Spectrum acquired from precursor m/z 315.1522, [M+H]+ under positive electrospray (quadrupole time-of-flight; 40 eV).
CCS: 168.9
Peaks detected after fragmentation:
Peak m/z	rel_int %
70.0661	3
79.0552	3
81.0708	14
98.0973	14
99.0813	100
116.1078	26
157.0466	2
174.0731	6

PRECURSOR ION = C15H21F2N2O3+
FORMULA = C15H20F2N2O3
NAME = 1-[2-(2,4-difluorophenoxy)ethyl]-3-[1-(oxolan-2-yl)ethyl]urea
SMILES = CC(NC(=O)NCCOc1ccc(F)cc1F)C1CCCO1
